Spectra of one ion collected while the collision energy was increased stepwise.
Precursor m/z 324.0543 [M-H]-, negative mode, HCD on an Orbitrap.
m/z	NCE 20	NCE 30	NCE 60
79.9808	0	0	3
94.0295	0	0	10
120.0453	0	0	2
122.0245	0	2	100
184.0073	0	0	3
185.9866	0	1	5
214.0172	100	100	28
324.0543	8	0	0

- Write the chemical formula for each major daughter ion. 214.0172 C8H8NO4S-; 94.0295 C5H4NO-
- What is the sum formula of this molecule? C14H15NO6S
- Write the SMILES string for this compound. O=C(O)C1C=CC(NS(=O)(=O)c2ccc3c(c2)OCCO3)C1
